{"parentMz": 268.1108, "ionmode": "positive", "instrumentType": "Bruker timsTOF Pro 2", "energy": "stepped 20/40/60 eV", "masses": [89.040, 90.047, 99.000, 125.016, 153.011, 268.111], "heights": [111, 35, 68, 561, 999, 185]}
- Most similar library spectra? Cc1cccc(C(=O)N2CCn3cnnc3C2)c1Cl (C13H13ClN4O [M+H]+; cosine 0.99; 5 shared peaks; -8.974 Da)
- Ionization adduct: [M+H]+
- Determine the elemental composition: C14H18ClNO2
- Fragment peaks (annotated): 153.011 C8H6ClO+, 125.016 C7H6Cl+, 90.047 C7H6+, 89.040 C7H5+
- Predicted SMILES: c1cc(Cl)c(C)c(C(=O)NC(C)C2CCOC2)c1
